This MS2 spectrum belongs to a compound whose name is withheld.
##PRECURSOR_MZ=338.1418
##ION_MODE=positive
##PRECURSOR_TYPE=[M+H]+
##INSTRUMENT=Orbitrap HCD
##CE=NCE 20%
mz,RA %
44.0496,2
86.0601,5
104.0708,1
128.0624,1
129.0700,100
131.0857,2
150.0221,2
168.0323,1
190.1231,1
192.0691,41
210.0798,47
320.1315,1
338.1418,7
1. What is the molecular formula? C17H23NO4S
2. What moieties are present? amide, sulfone, benzene ring, morpholine
3. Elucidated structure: CC(C)S(=O)(=O)CC(=O)N1CCOC2(CCc3ccccc32)C1
